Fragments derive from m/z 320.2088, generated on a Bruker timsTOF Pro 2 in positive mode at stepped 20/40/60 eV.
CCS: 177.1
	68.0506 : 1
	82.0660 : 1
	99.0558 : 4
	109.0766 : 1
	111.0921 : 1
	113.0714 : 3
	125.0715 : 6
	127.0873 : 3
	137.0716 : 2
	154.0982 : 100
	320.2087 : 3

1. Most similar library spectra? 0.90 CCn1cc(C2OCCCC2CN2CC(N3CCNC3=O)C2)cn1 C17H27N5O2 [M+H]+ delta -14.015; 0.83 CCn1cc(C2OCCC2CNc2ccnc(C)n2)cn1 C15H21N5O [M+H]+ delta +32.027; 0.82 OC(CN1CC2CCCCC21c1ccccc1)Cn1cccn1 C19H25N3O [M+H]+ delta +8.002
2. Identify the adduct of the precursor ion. [M+H]+
3. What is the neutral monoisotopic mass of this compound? 319.2008
4. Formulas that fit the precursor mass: C16H25N5O2 (+2.2 ppm), C14H30N3O3P (-3.0 ppm), C15H30ClN3O2 (-3.5 ppm), C11H26ClN9 (+4.9 ppm); 12 CHNOPSFCl formulas within 10 ppm
5. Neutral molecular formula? C16H25N5O2
6. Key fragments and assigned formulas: 154.0982 C7H12N3O+; 125.0715 C6H9N2O+; 99.0558 C4H7N2O+
7. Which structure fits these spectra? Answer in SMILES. CCn1cc(C2OCCC2CN2CC(N3CCNC3=O)C2)cn1
